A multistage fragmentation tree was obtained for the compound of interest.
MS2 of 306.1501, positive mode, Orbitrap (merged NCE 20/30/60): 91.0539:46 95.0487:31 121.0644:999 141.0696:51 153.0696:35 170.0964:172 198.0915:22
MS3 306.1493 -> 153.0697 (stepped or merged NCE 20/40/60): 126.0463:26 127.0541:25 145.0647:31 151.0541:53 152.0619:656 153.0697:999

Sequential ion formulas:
C20H20NO2+ -(C8H11NO2)-> C12H9+
- Ionization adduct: [M+H]+
- Identify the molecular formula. C20H19NO2
- What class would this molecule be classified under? Benzenoids / Naphthalenes
- Deduced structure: COc1ccc(CNC(=O)Cc2cccc3ccccc23)cc1
